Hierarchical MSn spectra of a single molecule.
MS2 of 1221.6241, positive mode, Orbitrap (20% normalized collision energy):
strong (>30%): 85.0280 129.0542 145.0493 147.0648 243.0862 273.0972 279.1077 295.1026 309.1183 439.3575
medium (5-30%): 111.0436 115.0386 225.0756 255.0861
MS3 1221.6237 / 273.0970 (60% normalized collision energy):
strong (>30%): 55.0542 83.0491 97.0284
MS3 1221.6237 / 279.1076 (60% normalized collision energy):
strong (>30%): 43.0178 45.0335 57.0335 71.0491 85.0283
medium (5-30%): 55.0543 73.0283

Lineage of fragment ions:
C59H97O26+, minus C47H80O19 gives C12H17O7+
C59H97O26+, minus C48H78O18 gives C11H19O8+
- State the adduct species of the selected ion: [M+H]+
- What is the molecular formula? C59H96O26
- Compound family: Lipids and lipid-like molecules > Prenol lipids
- Biosynthetic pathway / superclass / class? Terpenoids; Triterpenoids
- 2D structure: OC1C(O)C(COC2OC(CO)C(OC3OC(C)C(O)C(O)C3O)C(O)C2O)OC(OC(=O)C23CCC(C)(C)CC2C2=CCC4C5(C)CCC(OC6OCC(O)C(O)C6OC6OC(CO)C(O)C(O)C6O)C(C)(C)C5CCC4(C)C2(C)CC3)C1O
- Annotated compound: Ciwujianoside A1
